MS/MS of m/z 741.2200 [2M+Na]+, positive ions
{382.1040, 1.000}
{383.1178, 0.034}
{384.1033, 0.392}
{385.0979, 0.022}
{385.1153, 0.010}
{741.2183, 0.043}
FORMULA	C17H18ClN5O2
INSTRUMENT	Bruker timsTOF Pro 2
COLLISION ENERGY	20 eV
CCS	261.8
